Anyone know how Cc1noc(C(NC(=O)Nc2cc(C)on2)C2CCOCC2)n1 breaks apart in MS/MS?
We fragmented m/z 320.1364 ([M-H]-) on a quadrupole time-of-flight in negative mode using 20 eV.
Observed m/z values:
(82.030 3) | (97.041 3) |
(139.038 6) | (181.062 66) |
(194.094 3) | (236.104 100)
CCS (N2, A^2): 181.8
